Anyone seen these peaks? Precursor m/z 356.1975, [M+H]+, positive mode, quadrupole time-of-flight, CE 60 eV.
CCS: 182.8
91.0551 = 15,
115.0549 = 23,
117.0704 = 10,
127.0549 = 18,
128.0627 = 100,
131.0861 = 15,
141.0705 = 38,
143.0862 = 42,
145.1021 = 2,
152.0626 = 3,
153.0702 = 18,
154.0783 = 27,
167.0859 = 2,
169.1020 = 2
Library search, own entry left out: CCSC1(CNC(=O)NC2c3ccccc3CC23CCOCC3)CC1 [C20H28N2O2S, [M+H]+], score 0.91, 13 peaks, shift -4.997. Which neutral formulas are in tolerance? C17H26FN3O4 (-1.4 ppm), C20H25N3O3 (+1.8 ppm), C10H23F2N9O3 (+2.9 ppm), C12H30ClN7OS (-5.3 ppm), C17H29N3O3S (-7.7 ppm); 45 CHNOPSFCl formulas within 10 ppm. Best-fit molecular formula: C20H25N3O3. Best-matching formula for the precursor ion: C20H26N3O3+. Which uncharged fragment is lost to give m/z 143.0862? C9H15N3O3. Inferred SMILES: CCc1onc(C)c1NC(=O)NC1c2ccccc2CC12CCOCC2.
